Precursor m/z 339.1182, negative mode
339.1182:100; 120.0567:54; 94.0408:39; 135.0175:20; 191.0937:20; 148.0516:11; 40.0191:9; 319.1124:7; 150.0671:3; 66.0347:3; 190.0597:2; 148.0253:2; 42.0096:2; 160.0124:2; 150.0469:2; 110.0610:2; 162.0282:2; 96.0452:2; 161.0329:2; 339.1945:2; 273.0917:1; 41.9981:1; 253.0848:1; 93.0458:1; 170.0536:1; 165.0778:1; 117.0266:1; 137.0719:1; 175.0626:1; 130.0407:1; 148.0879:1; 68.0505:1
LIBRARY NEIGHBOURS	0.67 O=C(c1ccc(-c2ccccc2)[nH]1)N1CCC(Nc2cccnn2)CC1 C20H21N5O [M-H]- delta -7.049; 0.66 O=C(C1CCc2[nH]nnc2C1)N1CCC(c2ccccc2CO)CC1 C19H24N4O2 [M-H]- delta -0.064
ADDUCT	[M-H]-
FORMULA	C14H15F3N6O
FRAGMENTS	191.0937 C9H11N4O-; 148.0516 C7H6N3O-; 135.0175 C4H2F3N2-; 120.0567 C6H6N3-; 94.0408 C4H4N3-
SMILES	O=C(C1CCc2n[nH]nc2C1)N1CCn2c(cnc2C(F)(F)F)C1
INSTRUMENT	Orbitrap ID-X, MSn scans merged into one pseudo-MS2
COLLISION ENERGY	merged NCE 20/40/45/60
